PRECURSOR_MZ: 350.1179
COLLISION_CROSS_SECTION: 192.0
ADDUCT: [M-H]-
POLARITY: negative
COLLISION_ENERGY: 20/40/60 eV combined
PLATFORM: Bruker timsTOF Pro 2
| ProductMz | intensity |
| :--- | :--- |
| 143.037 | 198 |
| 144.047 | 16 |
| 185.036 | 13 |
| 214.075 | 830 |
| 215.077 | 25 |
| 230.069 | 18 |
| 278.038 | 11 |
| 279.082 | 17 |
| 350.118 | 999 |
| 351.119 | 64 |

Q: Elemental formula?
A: C16H21N3O4S
Q: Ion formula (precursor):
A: C16H20N3O4S-
Q: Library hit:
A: 6-(diethylsulfamoyl)-N-ethyl-2-hydroxyquinoline-4-carboxamide
Q: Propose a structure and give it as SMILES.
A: CCNC(=O)c1cc(O)nc2ccc(S(=O)(=O)N(CC)CC)cc12
